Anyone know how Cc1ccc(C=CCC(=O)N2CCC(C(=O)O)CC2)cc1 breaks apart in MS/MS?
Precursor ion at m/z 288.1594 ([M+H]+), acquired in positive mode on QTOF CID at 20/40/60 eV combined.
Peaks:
# ProductMz  Relative intensity  assignment
288.160  1000  C17H22NO3+
131.086  239  C10H11+
130.087  222  C6H12NO2+
112.076  110  C6H10NO+
128.071  106  C6H10NO2+
91.055  83  C7H7+
116.062  68  C9H8+
84.081  67  C5H10N+
Collision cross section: 170.5
